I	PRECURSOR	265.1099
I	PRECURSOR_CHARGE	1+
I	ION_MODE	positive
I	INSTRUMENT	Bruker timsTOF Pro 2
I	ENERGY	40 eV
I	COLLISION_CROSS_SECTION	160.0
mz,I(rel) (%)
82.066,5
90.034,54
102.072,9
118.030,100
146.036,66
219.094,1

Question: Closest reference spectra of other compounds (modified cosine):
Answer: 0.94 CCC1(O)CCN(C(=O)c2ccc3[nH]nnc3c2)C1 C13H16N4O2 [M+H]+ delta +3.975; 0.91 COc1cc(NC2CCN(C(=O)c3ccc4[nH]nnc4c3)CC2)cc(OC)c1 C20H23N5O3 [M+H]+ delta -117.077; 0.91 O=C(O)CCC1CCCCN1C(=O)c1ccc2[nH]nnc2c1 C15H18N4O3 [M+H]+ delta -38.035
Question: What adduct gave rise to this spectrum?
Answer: [M+H]+
Question: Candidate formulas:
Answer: C12H13FN4O2 (+1.4 ppm), C11H20O5S (-2.0 ppm), C15H12N4O (+5.7 ppm), C7H16N6O3S (+8.2 ppm); 20 CHNOPSFCl formulas within 10 ppm
Question: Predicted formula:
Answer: C12H13FN4O2
Question: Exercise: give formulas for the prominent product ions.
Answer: 102.072 C5H9FN+, 82.066 C5H8N+
Question: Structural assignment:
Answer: O=C(c1ccc2[nH]nnc2c1)N1CC(F)CC1CO
